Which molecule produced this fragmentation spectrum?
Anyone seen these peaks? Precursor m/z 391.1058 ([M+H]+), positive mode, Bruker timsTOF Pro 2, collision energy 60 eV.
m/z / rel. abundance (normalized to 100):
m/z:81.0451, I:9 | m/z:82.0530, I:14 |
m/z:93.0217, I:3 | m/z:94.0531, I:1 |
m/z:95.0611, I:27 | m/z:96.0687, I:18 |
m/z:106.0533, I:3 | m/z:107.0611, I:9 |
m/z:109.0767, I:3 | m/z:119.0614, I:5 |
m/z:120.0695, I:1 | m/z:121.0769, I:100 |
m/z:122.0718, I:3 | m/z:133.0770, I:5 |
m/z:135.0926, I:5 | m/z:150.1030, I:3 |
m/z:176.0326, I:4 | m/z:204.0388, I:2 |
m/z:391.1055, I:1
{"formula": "C15H17F3N4O3S", "name": "N-({5H,6H,7H,8H-imidazo[1,2-a]pyridin-6-yl}methyl)-6-(2,2,2-trifluoroethoxy)pyridine-3-sulfonamide", "smiles": "O=S(=O)(NCC1CCc2nccn2C1)c1ccc(OCC(F)(F)F)nc1"}
